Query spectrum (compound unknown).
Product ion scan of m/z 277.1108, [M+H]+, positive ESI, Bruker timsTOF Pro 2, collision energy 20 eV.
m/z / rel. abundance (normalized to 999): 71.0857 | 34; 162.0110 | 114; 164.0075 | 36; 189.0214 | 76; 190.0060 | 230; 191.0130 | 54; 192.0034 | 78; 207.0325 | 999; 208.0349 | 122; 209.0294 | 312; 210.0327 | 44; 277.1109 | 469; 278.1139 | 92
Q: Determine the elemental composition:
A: C15H17ClN2O
Q: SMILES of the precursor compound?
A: CC(C)C(C)NC(=O)c1cc(Cl)c2ccccc2n1
Q: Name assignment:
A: 4-chloro-N-(3-methylbutan-2-yl)quinoline-2-carboxamide
